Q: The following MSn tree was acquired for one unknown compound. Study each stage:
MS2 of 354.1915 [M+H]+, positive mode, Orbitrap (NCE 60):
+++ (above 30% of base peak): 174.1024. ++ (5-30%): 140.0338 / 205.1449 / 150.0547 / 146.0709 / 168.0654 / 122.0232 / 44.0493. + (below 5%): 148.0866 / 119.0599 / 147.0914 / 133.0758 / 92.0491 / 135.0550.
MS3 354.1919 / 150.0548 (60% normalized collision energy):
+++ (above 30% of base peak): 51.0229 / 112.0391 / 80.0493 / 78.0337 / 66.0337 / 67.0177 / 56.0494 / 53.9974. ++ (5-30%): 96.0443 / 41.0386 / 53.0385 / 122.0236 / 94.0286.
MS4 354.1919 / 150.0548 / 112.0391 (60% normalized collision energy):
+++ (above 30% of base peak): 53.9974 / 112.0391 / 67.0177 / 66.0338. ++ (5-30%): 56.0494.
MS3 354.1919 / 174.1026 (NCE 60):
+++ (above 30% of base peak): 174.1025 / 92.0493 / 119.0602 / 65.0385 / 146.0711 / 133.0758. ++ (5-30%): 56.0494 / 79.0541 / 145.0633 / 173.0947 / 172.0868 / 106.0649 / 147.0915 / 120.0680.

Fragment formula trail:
C19H24N5O2+, minus C11H16N4 gives C8H8NO2+, minus C3H2 gives C5H6NO2+
C19H24N5O2+, minus C9H12N2O2 gives C10H12N3+
Formula	C19H23N5O2
Smiles	CCOc1ncccc1C(=O)N(C)C1CN(c2cc3c(nn2)CCC3)C1
